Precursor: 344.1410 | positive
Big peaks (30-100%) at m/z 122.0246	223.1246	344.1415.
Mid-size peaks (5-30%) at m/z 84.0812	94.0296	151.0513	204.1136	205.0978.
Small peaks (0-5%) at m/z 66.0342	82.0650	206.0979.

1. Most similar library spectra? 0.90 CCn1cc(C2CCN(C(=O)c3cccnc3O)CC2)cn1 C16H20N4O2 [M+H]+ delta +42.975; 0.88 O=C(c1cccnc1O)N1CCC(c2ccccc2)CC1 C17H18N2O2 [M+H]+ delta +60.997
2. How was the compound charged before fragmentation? [M+H]+
3. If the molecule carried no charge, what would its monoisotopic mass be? 343.1332
4. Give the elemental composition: C18H18FN3O3
5. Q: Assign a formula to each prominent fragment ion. 223.1246 C12H16FN2O+, 206.0979 C12H13FNO+, 204.1136 C11H14N3O+, 84.0812 C5H10N+
6. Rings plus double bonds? 11
7. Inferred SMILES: O=C(NC1CCN(C(=O)c2cccnc2O)CC1)c1ccc(F)cc1
8. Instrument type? Bruker timsTOF Pro 2
9. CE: stepped 20/40/60 eV
10. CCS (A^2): 180.5
